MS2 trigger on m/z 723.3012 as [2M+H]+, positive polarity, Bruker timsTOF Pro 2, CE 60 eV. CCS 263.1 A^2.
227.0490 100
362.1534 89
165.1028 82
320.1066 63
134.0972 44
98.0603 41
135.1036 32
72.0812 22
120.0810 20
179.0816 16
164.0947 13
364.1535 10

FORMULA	C18H23N3O3S
SMILES	C1CCN(C(=O)c2cc(S(=O)(=O)Nc3ccc(C(C)C)cc3)c[nH]2)C1
